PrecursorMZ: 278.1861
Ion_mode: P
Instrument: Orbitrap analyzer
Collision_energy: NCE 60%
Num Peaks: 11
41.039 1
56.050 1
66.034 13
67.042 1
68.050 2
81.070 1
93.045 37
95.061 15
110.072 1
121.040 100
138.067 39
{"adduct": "[M+H]+", "neutral_mass": "277.1790", "formula": "C15H23N3O2", "smiles": "C1CCCCCC(CO)(NC(=O)c2ccnnc2C)C1"}
